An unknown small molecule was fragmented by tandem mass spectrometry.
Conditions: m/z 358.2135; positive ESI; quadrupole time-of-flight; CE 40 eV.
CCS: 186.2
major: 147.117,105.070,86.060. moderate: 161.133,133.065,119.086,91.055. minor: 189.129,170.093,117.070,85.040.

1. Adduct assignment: [M+H]+
2. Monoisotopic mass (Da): 357.2052
3. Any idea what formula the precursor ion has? C20H28N3O3+
4. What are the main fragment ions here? 147.117 C11H15+, 105.070 C8H9+, 86.060 C4H8NO+
5. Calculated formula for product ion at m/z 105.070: C8H9+
6. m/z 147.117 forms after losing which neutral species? C9H13N3O3
7. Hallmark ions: 91.055 = benzyl/tropylium
8. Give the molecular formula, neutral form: C20H27N3O3
9. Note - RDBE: 9
10. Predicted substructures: amide; benzene ring; morpholine
11. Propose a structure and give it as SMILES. Cc1noc(C2COCCN2C(=O)CCc2ccc(CC(C)C)cc2)n1
